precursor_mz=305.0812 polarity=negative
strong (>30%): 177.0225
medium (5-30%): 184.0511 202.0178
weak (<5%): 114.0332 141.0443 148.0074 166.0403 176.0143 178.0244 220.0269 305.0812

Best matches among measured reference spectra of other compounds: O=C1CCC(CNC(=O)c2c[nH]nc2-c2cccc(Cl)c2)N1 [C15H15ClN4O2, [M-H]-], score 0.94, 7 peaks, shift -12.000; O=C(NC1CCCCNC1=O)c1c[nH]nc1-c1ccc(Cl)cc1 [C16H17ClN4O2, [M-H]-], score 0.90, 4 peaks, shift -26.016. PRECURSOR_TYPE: [M-H]-. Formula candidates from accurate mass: C14H15ClN4O2 (+0.4 ppm), C9H12F2N6O4 (-1.1 ppm), C17H13F3O2 (+5.6 ppm), C8H17ClF2N4O4 (-7.1 ppm); 66 CHNOPSFCl formulas within 10 ppm. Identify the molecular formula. C14H15ClN4O2. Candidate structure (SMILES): NC(=O)CCCNC(=O)c1c[nH]nc1-c1cccc(Cl)c1. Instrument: Bruker timsTOF Pro 2. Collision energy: 40 eV. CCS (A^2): 172.2.
